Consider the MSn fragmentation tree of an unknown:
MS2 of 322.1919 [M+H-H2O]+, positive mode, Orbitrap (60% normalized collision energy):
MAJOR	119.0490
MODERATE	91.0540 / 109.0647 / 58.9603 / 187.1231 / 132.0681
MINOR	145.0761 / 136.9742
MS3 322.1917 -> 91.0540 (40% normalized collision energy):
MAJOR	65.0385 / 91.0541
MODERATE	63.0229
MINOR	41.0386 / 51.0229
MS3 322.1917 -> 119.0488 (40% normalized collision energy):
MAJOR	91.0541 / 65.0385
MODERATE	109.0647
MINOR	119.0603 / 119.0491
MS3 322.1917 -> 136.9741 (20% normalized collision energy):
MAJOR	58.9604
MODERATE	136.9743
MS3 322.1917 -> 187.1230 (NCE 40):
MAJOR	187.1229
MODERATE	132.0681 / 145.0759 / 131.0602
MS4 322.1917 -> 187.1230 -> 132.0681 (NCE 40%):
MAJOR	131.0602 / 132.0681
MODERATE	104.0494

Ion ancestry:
C20H24N3O+ -(C13H17N3O)-> C7H7+
C20H24N3O+ -(C12H17N3)-> C8H7O+
C20H24N3O+ -(C8H9NO)-> C12H15N2+ -(C4H7)-> C8H8N2+
Q: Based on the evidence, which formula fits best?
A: C20H25N3O2
Q: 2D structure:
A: Cc1ccc(C(=O)NCCCCCC(=O)Nc2ccccc2N)cc1
